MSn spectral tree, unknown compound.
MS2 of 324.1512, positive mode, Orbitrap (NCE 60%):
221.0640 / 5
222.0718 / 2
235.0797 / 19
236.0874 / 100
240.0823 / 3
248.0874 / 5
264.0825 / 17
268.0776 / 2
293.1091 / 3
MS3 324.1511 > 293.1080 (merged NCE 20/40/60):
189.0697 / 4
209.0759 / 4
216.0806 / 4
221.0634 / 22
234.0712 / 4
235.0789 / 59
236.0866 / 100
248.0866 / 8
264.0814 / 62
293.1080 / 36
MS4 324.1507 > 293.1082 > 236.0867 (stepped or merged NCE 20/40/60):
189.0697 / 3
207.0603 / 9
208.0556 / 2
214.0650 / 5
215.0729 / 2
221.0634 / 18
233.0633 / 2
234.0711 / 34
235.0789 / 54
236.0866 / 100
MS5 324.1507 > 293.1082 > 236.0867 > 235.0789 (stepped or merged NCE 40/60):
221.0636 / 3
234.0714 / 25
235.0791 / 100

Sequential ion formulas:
C19H19FN3O+ -(CH5N)-> C18H14FN2O+ -(C2H3NO)-> C16H11FN+ -(H)-> C16H10FN+
adduct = [M+H]+
formula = C19H18FN3O
class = Indoles and derivatives / Indoles
name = Rucaparib
smiles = CNCc1ccc(-c2[nH]c3cc(F)cc4c3c2CCNC4=O)cc1
